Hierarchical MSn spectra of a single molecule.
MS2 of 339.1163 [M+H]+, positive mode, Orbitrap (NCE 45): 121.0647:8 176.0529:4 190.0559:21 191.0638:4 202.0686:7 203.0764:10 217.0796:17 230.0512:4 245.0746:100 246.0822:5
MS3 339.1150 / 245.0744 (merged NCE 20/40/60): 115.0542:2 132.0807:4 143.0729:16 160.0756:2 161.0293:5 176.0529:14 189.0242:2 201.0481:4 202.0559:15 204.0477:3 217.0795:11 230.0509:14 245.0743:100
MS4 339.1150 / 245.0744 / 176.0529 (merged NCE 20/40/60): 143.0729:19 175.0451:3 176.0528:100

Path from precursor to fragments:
C19H19N2O2S+, minus C6H6O gives C13H13N2OS+, minus C3H3NO gives C10H10NS+
FORMULA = C19H18N2O2S
SMILES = O(c1ccccc1)C(C)C(=O)Nc1ccc(-c2csc(C)n2)cc1
